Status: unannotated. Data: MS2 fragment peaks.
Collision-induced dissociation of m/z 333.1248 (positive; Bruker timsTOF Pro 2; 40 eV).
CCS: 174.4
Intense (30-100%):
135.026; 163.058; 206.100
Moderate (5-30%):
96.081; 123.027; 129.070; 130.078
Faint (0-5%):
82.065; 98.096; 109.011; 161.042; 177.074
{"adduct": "[M+H]+", "fragments": "206.100 C12H16NS+; 163.058 C10H11S+; 135.026 C8H7S+", "formula": "C15H19F3N2OS", "name": "2-{3-[(phenylsulfanyl)methyl]pyrrolidin-1-yl}-N-(2,2,2-trifluoroethyl)acetamide", "smiles": "O=C(CN1CCC(CSc2ccccc2)C1)NCC(F)(F)F"}
